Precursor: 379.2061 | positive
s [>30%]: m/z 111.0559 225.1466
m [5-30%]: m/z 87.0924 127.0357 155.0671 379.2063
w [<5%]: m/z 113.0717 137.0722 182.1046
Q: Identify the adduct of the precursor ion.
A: [M+H]+
Q: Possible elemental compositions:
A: C18H24F2N6O (+2.3 ppm), C20H30N2O3S (+2.9 ppm), C18H32FO5P (+4.5 ppm), C17H26N6O4 (-7.2 ppm); 57 CHNOPSFCl formulas within 10 ppm
Q: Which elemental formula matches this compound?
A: C18H24F2N6O
Q: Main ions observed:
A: 225.1466 C9H17N6O+; 155.0671 C9H9F2+; 111.0559 C5H7N2O+
Q: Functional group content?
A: amide, primary amine, tertiary amine, benzene ring, piperazine, aryl fluoride
Q: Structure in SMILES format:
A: CCC(c1ccc(F)cc1F)N1CCN(C(=O)c2cn(CCN)nn2)CC1
Q: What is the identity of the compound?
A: 2-(4-{4-[1-(2,4-difluorophenyl)propyl]piperazine-1-carbonyl}-1H-1,2,3-triazol-1-yl)ethan-1-amine
Q: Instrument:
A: Bruker timsTOF Pro 2
Q: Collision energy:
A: 20 eV
Q: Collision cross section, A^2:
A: 195.4
